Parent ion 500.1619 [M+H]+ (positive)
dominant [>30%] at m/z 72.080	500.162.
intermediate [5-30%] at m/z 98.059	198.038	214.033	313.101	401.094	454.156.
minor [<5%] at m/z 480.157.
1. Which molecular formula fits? C23H25F4N3O3S
2. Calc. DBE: 11
3. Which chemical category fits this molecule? Amino acids, peptides, and analogues
4. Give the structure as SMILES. c1(F)cc(S(=O)(=O)NC(Cc2cccc(C(F)(F)F)c2)C(=O)N2CCCC2)cc2c1CNCC2
5. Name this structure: PFI-2
6. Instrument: Orbitrap ID-X
7. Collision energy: NCE 20
